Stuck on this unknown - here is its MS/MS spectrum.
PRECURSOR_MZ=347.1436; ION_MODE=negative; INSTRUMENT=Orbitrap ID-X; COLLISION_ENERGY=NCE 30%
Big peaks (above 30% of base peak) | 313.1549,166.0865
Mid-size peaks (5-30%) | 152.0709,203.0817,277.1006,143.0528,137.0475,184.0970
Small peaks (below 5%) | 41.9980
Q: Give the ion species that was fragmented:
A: [M-H]-
Q: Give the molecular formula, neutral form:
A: C18H24N2O3S
Q: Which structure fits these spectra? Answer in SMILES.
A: CCC1SC(CC)C(=O)N(CC(=O)Nc2cccc(C)c2C)C1=O
